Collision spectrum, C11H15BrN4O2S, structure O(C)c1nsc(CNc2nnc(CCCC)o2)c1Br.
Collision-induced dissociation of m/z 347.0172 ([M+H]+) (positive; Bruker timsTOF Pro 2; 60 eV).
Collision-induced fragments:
68.980 62 | 69.988 100 | 83.991 12 | 84.003 31 | 96.998 37 | 99.014 10 | 111.985 82 | 116.934 10 | 122.890 12 | 127.009 20 | 136.906 14 | 148.906 92 | 175.917 23 | 176.924 13 | 190.903 19 | 205.927 69
